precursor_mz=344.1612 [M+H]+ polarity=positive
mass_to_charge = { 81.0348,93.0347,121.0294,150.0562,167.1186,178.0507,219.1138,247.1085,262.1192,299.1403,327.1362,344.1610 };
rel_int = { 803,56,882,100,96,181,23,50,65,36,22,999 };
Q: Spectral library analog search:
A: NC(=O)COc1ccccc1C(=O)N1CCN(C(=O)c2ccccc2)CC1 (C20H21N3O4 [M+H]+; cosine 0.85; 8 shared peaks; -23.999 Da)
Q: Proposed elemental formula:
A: C18H21N3O4
Q: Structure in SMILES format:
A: NC(=O)COc1ccccc1C(=O)N1CCN(Cc2ccco2)CC1
Q: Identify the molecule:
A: 2-(2-{4-[(furan-2-yl)methyl]piperazine-1-carbonyl}phenoxy)acetamide
Q: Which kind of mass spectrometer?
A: Bruker timsTOF Pro 2
Q: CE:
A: 20/40/60 eV combined
Q: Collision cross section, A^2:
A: 174.8
